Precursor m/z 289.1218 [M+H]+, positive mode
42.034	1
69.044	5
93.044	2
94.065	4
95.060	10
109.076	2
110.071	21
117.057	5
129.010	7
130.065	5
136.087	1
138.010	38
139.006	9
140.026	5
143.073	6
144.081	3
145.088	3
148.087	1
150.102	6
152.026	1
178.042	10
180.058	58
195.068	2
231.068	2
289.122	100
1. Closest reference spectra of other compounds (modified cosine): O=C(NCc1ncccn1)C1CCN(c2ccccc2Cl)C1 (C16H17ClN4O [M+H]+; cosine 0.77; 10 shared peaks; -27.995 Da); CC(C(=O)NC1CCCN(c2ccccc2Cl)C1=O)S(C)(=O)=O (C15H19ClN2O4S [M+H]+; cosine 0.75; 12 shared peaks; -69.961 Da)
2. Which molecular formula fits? C15H17ClN4
3. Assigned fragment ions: 180.058 C10H11ClN+; 178.042 C10H9ClN+; 150.102 C8H12N3+; 143.073 C10H9N+; 138.010 C7H5ClN+; 117.057 C8H7N+; 110.071 C5H8N3+; 95.060 C5H7N2+
4. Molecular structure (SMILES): Cc1nccc(NC2CCN(c3ccc(Cl)cc3)C2)n1
5. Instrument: Orbitrap ID-X
6. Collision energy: stepped or merged NCE 20/45/60
